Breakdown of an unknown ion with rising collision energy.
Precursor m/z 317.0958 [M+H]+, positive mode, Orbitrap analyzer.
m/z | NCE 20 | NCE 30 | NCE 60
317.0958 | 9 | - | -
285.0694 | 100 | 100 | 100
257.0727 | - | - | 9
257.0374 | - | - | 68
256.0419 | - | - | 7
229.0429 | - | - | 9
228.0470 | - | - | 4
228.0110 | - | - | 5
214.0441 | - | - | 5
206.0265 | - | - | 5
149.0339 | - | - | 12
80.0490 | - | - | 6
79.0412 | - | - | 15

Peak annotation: 285.0694 C15H13N2O2S+, 257.0374 C13H9N2O2S+, 79.0412 C5H5N+
Which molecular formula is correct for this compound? C16H16N2O3S
Can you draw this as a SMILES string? COC(=O)c1c(NC(=O)c2ccncc2)sc2c1CCCC2
Name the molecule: methyl 2-[(pyridin-4-ylcarbonyl)amino]-4,5,6,7-tetrahydro-1-benzothiophene-3-carboxylate
